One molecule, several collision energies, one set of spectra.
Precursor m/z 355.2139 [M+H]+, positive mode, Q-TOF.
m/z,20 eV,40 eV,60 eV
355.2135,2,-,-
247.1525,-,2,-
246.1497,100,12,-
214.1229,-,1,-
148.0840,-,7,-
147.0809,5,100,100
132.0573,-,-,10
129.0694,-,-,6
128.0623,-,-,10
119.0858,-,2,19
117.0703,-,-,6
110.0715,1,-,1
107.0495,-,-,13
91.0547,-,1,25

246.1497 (C15H20NO2+) rules the low-energy spectrum, and 147.0809 (C10H11O+) rules the high-energy one.
- Interpreted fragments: 246.1497 C15H20NO2+, 147.0809 C10H11O+, 132.0573 C7H6N3+, 128.0623 C10H8+, 119.0858 C9H11+, 107.0495 C7H7O+, 91.0547 C7H7+
- Predicted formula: C20H26N4O2
- Top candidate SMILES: c12ccc(CCN3CC(OC)CC3c3nnc4n3CCC4)cc1CCO2
